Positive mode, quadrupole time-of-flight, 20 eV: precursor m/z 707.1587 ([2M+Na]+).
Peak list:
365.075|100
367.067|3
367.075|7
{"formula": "C15H16F2N2O3S"}
